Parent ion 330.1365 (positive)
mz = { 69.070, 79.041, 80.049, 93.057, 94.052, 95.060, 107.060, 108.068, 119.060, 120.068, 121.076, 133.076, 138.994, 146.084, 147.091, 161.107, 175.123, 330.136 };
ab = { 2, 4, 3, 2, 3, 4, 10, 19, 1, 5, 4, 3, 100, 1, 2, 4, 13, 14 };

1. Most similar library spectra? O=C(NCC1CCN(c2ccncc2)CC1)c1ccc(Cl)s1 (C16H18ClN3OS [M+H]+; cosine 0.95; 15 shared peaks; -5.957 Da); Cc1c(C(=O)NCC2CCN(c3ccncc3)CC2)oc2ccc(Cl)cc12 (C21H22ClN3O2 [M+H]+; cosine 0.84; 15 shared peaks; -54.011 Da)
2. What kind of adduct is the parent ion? [M+H]+
3. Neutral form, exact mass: 329.1295
4. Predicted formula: C18H20ClN3O
5. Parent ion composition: C18H21ClN3O+
6. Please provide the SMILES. C(=O)(NCC1CCN(c2ccncc2)CC1)c1ccccc1Cl
7. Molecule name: 2-chloro-N-{[1-(pyridin-4-yl)piperidin-4-yl]methyl}benzamide
8. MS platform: Orbitrap ID-X
9. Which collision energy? NCE 60
